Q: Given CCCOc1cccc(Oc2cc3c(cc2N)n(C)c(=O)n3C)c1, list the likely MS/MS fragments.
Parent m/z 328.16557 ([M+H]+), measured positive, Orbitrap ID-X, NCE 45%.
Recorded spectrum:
162.06613(6)
177.08964(100)
192.07667(6)
271.09418(3)
284.10272(3)
285.11035(8)
286.11691(7)
313.14175(2)
328.16486(11)
